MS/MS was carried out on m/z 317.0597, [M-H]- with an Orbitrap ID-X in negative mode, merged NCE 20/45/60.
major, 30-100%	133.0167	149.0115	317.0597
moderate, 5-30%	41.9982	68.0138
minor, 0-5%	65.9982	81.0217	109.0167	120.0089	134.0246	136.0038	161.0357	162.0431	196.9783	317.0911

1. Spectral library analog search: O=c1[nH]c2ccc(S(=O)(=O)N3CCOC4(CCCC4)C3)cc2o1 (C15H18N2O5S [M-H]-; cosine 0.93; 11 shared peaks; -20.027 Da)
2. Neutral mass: 318.0674
3. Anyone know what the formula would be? C15H14N2O4S
4. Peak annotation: 196.9783 C7H3NO4S-, 133.0167 C7H3NO2-, 41.9982 CNO-
5. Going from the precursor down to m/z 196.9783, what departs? C8H10N
6. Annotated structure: CN(Cc1ccccc1)S(=O)(=O)c1ccc2[nH]c(=O)oc2c1
